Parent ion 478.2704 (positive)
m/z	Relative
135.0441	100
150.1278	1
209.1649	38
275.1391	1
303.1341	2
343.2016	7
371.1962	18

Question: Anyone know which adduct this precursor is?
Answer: [M+H]+
Question: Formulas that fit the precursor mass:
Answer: C28H35N3O4 (+0.8 ppm), C24H42F2NO2PS (-2.2 ppm), C23H35F4N3O3 (+3.5 ppm), C26H32FN7O (-4.4 ppm), C19H34F3N9S (+4.5 ppm); 63 CHNOPSFCl formulas within 5 ppm
Question: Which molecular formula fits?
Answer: C28H35N3O4
Question: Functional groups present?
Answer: amide; methoxy; benzene ring; piperidine
Question: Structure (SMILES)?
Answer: COc1ccc(C(=O)N(C2CCCC2)C2(C(=O)NCc3ccccc3)CCN(C(C)=O)CC2)cc1
Question: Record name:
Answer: 1-ACETYL-N-BENZYL-4-(N-CYCLOPENTYL4-METHOXYBENZAMIDO)PIPERIDINE-4-CARBOXAMIDE
Question: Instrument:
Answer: Orbitrap ID-X
Question: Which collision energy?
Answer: NCE 20%
